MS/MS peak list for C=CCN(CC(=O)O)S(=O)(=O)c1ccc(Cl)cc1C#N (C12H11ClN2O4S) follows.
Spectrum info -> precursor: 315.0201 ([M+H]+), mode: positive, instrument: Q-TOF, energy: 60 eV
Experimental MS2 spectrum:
135.9952=100 = C7H3ClN+;
100.0192=66 = C7H2N+;
164.0023=26;
123.9952=23;
151.9892=14;
115.0580=3;
151.9946=3;
114.0407=3;
70.0666=3 = C4H8N+;
129.0611=3;
120.9550=2;
99.0148=2
